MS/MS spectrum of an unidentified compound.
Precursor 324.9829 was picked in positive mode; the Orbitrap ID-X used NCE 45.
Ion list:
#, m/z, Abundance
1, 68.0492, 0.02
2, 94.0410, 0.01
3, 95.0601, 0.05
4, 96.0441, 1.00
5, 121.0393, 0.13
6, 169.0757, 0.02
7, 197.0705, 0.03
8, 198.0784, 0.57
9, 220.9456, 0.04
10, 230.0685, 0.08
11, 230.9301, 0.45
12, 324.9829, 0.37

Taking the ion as [M+H]+, the neutral mass is 324.9829 - 1.0073 = 323.9756 Da.
Elemental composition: C12H9IN2O, -1.0 ppm, RDBE 9.
Assigned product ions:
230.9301 C7H4IO+, loss of C5H6N2
198.0784 C12H10N2O+, loss of an iodine radical (I)
121.0393 C6H5N2O+, loss of C6H5I
95.0601 C5H7N2+, loss of C7H3IO
Likely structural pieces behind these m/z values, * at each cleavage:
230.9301 *C(=O)c1cccc(I)c1
198.0784 *c1cccc(C(=O)Nc2cccnc2)c1
121.0393 *C(=O)Nc1cccnc1
95.0601 *Nc1cccnc1
Matched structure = 3-iodo-N-(pyridin-3-yl)benzamide, C12H9IN2O, O=C(Nc1cccnc1)c1cccc(I)c1
